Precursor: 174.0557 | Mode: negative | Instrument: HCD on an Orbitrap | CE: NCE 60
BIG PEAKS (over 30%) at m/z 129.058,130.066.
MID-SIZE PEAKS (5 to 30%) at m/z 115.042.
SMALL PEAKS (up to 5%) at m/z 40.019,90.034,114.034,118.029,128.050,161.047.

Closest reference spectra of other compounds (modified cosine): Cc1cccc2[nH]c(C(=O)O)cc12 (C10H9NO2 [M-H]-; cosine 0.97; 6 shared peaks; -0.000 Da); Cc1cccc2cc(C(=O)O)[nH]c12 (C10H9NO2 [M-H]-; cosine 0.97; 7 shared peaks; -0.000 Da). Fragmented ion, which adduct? [M-H]-. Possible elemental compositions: C10H9NO2 (-2.0 ppm), C5H10ClN5 (+2.9 ppm). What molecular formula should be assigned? C10H9NO2. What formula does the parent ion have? C10H8NO2-. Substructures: carboxylic acid; benzene ring; indole. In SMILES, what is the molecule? Cc1ccc2[nH]c(C(=O)O)cc2c1.
